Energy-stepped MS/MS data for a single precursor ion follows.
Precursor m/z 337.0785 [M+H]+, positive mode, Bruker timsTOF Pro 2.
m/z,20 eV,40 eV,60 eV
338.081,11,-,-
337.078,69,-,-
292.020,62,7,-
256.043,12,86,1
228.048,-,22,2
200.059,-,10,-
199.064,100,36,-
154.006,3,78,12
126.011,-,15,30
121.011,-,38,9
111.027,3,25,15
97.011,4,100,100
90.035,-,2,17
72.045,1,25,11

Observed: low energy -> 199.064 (C9H12ClN2O+) base peak; high energy -> 97.011 (C5H5S+) base peak.
Formula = C16H17ClN2O2S
Smiles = C(=O)(c1ccc(Cl)c(NC(=O)CCc2ccsc2)c1)N(C)C
